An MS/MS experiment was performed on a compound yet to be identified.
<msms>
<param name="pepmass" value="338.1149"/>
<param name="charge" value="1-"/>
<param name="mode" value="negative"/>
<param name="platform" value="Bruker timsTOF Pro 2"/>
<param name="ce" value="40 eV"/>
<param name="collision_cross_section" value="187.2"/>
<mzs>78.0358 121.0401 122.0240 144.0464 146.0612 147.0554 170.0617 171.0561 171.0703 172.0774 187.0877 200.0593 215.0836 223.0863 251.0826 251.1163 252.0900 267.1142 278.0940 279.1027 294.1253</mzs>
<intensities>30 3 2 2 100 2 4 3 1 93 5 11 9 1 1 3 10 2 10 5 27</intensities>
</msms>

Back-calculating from [M-H]-, 338.1149 + 1.0073 yields a neutral mass of 339.1222 Da.
A 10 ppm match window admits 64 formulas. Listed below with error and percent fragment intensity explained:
C9H19FN7O4P +0.5 ppm, 100%
C18H17N3O4 +0.8 ppm, 100%
C11H17N9O2S -1.2 ppm, 100%
C12H18N7O3P +3.8 ppm, 100%
C11H14FN9O3 +5.3 ppm, 100%
Result: C18H17N3O4 (+0.8 ppm, RDBE 12). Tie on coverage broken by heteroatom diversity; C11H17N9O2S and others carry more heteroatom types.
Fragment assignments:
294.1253 C17H16N3O2-, loss of carbon dioxide (CO2)
278.0940 C16H12N3O2-, loss of C2H4O2
252.0900 C15H12N2O2-, loss of C3H4NO2
215.0836 C12H11N2O2-, loss of C6H5NO2
200.0593 C11H8N2O2-, loss of C7H8NO2
187.0877 C11H11N2O-, loss of C7H5NO3
172.0774 C11H10NO-, loss of C7H6N2O3
146.0612 C9H8NO-, loss of C9H8N2O3
78.0358 C5H4N-, loss of C13H12N2O4
Cleaved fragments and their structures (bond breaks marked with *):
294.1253 *c1ccc(C(=O)NC(C)c2ccc3c(c2)CCC(=O)N3)cn1
278.0940 *c1ccc(C(=O)NC(*)c2ccc3c(c2)CCC(=O)N3)cn1
215.0836 *C(=O)NC(C)c1ccc2c(c1)CCC(=O)N2
200.0593 *C(=O)NC(*)c1ccc2c(c1)CCC(=O)N2
Compound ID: 5-{[1-(2-oxo-1,2,3,4-tetrahydroquinolin-6-yl)ethyl]carbamoyl}pyridine-2-carboxylic acid; molecular formula C18H17N3O4; SMILES CC(NC(=O)c1ccc(C(=O)O)nc1)c1ccc2c(c1)CCC(=O)N2
